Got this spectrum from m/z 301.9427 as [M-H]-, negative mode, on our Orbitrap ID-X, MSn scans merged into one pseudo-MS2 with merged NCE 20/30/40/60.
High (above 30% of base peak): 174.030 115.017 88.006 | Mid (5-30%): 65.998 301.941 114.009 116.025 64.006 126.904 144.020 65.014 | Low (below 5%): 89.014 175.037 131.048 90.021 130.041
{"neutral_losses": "HI (hydrogen iodide) to 174.030", "formula": "C8H6IN3O2", "groups": "ester; methoxy; pyridine; pyrazole", "smiles": "c1(I)[nH]nc2ncc(C(=O)OC)cc12", "name": "METHYL 3-IODO-1H-PYRAZOLO[3,4-B]PYRIDINE-5-CARBOXYLATE"}
